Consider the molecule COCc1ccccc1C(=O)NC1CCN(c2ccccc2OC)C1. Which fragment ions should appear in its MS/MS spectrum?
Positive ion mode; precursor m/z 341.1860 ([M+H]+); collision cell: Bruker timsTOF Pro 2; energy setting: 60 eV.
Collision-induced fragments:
91.0546 100 C7H7+
133.0528 55 C8H7NO+
119.0496 43 C8H7O+
160.0762 25 C10H10NO+
149.0603 21 C9H9O2+
120.0461 18 C7H6NO+
105.0579 11 C7H7N+
146.0605 7 C9H8NO+
104.0498 6 C7H6N+
176.1077 6 C11H14NO+
77.0389 5 C6H5+
65.0389 4 C5H5+
159.0680 3 C10H9NO+
78.0460 3 C6H6+
107.0497 3 C7H7O+
130.0656 3 C9H8N+
CCS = 182.3
